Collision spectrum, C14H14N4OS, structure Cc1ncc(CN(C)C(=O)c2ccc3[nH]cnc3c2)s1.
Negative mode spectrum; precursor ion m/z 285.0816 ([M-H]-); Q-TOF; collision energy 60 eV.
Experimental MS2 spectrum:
ABUNDANT: m/z 172.0515, 116.0377, 115.0301
LESS ABUNDANT: m/z 171.0438, 170.0360, 145.0403, 142.0409
LOW ABUNDANCE: m/z 144.0561, 129.0460, 89.0273, 88.0193
CCS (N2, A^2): 170.5
